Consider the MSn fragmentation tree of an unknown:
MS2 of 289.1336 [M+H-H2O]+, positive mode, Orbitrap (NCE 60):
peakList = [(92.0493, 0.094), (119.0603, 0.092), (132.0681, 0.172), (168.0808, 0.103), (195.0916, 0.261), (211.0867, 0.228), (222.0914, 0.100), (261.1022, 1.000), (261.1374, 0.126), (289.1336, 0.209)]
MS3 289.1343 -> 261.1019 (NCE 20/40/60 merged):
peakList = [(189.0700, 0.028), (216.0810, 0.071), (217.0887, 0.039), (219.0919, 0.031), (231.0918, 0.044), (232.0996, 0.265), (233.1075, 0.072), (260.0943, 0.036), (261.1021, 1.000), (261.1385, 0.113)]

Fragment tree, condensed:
C19H17N2O+ -(C2H4)-> C17H13N2O+
1. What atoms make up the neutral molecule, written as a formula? C19H18N2O2
2. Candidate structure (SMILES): c1(NC2=C3C(=O)c4ccccc4OC3CCC2)ccccc1N
